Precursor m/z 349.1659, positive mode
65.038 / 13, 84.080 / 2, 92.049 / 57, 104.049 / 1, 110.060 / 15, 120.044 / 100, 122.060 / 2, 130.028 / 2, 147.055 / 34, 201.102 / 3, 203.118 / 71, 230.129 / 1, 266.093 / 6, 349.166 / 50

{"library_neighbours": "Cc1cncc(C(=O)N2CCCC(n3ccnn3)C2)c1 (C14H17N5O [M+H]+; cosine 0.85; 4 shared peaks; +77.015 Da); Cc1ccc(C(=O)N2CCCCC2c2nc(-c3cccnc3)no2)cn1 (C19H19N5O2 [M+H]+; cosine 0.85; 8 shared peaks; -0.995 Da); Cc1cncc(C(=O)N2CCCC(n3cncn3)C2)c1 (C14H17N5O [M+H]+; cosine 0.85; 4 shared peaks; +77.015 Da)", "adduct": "[M+H]+", "neutral_mass": "348.1586", "candidate_formulas": "C20H20N4O2 (0.0 ppm), C17H24ClF3N2 (+1.8 ppm), C17H21FN4O3 (-3.3 ppm), C16H29Cl2F3 (-3.5 ppm); 31 CHNOPSFCl formulas within 5 ppm", "formula": "C20H20N4O2", "fragments": "203.118 C12H15N2O+; 147.055 C8H7N2O+; 120.044 C7H6NO+; 110.060 C6H8NO+; 92.049 C6H6N+; 65.038 C5H5+", "smiles": "Cc1ccncc1C(=O)N1CCC(n2cnc3ccccc3c2=O)CC1", "instrument": "Orbitrap ID-X", "collision_energy": "NCE 20/30/60 merged"}
